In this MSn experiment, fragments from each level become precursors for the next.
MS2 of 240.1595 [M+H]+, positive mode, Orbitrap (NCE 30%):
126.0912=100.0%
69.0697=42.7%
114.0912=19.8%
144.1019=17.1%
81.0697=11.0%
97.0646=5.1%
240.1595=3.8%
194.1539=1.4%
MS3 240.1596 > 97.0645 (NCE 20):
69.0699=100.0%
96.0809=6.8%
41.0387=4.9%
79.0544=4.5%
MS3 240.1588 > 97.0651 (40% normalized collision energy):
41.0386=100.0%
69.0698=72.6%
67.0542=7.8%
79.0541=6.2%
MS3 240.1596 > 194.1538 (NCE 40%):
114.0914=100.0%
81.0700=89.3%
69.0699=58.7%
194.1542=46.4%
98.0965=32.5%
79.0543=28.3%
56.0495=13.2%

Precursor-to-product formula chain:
C13H22NO3+ -(C7H13NO2)-> C6H9O+
C13H22NO3+ -(C7H13NO2)-> C6H9O+
C13H22NO3+ -(CH2O2)-> C12H20NO+
What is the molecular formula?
C13H21NO3
Suggested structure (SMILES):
C1CC(NC(=O)C2CCCC2)CCC1C(=O)O
